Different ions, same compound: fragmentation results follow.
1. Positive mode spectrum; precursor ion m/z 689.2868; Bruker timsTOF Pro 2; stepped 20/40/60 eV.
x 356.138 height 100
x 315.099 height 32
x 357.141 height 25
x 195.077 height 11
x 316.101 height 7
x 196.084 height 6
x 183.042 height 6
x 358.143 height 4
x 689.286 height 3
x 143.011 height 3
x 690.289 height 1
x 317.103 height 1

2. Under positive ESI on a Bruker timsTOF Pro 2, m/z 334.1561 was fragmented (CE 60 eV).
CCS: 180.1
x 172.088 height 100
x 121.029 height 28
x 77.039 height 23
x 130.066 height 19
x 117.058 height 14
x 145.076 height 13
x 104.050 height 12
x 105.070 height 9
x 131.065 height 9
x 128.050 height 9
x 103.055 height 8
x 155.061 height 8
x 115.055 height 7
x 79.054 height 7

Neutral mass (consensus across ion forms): 333.1488 from 689.2868 as [2M+Na]+, 333.1488 from 334.1561 as [M+H]+
1. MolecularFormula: C20H19N3O2
2. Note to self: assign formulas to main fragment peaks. from the [2M+Na]+ precursor, 356.138 C20H19N3NaO2+, 196.084 C10H11N3Na+, 183.042 C10H8NaO2+
3. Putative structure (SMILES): C=CCOc1ccccc1C(=O)Nc1nn(-c2ccccc2)cc1C
